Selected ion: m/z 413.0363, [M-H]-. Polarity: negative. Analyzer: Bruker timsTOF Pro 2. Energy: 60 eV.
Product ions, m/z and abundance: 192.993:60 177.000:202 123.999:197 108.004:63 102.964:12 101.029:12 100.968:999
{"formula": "C16H13F3N4O2S2", "smiles": "O=S(=O)(Nc1cn(Cc2ccccc2)nn1)c1ccc(SC(F)(F)F)cc1"}
